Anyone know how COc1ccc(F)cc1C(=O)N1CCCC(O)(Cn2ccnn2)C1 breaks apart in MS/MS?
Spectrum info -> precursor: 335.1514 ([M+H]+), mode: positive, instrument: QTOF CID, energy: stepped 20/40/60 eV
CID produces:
Dominant [over 30%]: 153.0360
Intermediate [5 to 30%]: 95.0300; 110.0172; 335.1524
Minor [up to 5%]: 96.0814; 97.0456; 138.0121; 236.1092
Ion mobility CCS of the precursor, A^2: 174.0
